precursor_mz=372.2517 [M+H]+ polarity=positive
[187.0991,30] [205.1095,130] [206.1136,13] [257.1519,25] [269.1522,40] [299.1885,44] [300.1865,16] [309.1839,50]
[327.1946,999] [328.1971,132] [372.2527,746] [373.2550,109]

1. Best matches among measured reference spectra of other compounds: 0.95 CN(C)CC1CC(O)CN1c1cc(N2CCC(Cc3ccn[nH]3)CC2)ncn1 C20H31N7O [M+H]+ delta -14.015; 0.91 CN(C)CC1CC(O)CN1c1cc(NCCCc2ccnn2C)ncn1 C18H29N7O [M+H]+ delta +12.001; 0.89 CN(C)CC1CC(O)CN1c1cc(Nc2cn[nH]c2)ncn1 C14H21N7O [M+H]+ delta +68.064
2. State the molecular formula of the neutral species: C19H29N7O
3. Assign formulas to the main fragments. 327.1946 C17H23N6O+; 309.1839 C17H21N6+; 269.1522 C14H17N6+; 205.1095 C10H13N4O+
4. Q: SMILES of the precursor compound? CN(C)CC1CC(O)CN1c1cc(N2CCC(c3cn[nH]c3)CC2)ncn1
5. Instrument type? Bruker timsTOF Pro 2
6. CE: 20/40/60 eV combined
7. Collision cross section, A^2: 200.8
